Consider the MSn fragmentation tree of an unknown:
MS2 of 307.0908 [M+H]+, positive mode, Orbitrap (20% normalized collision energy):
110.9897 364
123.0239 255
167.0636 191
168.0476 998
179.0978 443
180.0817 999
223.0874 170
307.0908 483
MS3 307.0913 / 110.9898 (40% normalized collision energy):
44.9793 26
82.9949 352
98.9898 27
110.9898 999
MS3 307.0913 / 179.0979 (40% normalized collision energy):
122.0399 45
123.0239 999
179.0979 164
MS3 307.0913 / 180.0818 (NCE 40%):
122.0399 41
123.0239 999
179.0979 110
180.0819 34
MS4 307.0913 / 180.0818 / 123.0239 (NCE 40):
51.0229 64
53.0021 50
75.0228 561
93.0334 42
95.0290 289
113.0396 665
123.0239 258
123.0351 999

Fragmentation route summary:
C15H16FN2O2S+, minus C10H13FN2O gives C5H3OS+
C15H16FN2O2S+, minus C5H4O2S gives C10H12FN2+
C15H16FN2O2S+, minus C5H5NOS gives C10H11FNO+, minus C3H7N gives C7H4FO+
Question: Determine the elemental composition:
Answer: C15H15FN2O2S
Question: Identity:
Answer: N-(3-{[(2-fluorophenyl)carbonyl]amino}propyl)thiophene-2-carboxamide
Question: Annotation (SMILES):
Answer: O=C(NCCCNC(=O)c1ccccc1F)c1cccs1
